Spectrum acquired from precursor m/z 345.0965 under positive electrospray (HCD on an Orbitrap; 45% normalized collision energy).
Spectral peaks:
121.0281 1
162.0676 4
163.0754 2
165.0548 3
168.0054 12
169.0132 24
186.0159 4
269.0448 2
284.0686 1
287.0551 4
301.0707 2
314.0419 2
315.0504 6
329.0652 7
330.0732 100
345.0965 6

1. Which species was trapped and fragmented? [M+H]+
2. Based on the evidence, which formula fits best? C18H16O7
3. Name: Eupatilin
4. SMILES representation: COc1ccc(-c2cc(=O)c3c(O)c(OC)c(O)cc3o2)cc1OC
